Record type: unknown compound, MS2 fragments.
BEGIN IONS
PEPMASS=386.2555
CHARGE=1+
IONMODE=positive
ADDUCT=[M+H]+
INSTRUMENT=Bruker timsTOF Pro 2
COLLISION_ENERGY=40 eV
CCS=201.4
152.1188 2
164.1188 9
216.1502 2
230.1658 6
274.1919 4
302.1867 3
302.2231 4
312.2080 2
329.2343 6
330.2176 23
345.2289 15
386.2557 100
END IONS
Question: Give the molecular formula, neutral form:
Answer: C21H31N5O2
Question: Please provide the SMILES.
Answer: Cc1noc(C2CCCOC2C2CCN(c3ccnc(C(C)(C)C)n3)CC2)n1
